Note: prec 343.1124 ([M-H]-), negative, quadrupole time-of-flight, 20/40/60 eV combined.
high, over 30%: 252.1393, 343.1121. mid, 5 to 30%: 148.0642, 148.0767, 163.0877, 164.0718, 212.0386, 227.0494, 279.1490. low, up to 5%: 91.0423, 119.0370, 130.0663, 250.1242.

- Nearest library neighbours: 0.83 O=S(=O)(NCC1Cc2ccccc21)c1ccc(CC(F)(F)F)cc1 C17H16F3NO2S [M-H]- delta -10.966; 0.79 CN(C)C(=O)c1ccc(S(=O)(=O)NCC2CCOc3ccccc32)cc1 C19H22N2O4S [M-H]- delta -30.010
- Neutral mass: 344.1195
- Candidate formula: C18H20N2O3S
- Precursor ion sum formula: C18H19N2O3S-
- Determine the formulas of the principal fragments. 227.0494 C9H11N2O3S-, 212.0386 C9H10NO3S-, 148.0767 C9H10NO-, 130.0663 C9H8N-
- Any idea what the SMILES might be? CN(C)C(=O)c1ccc(S(=O)(=O)NCC2Cc3ccccc32)cc1
